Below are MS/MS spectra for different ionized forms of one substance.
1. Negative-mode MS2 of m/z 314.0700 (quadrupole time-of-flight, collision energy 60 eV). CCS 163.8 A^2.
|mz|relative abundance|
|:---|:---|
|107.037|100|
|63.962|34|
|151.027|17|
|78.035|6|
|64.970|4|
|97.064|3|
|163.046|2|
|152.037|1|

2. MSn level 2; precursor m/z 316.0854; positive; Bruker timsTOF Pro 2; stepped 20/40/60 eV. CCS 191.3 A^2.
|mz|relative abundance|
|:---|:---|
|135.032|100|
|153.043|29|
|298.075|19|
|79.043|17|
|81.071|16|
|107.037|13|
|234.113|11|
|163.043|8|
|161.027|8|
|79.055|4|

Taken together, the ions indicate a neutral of 315.0773 from 314.0700 as [M-H]-, 315.0781 from 316.0854 as [M+H]+.
From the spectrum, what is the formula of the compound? C13H17NO6S
Assign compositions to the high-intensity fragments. from the [M+H]+ precursor, 298.075 C13H16NO5S+; 153.043 C7H7NO3+; 135.032 C7H5NO2+; 81.071 C6H9+; 79.043 C5H5N+
Inferred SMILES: O=C(O)c1cccc(NS(=O)(=O)CC2CCCCO2)c1O
